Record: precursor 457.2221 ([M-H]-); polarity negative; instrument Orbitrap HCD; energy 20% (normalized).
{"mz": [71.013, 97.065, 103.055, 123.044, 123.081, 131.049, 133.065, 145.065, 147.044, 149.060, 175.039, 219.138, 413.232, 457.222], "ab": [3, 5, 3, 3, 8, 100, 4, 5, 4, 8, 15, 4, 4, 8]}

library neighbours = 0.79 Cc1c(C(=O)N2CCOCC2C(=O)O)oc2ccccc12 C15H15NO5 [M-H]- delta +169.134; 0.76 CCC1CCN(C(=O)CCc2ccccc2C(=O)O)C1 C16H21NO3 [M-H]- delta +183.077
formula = C26H34O7
precursor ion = C26H33O7-
fragments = 175.039 C10H7O3-; 149.060 C9H9O2-; 131.049 C9H7O-; 123.081 C8H11O-; 97.065 C6H9O-
name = fumagillin
smiles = COC1C(OC(=O)C=CC=CC=CC=CC(=O)O)CCC2(CO2)C1C1(C)OC1CC=C(C)C
main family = Trichocomaceae
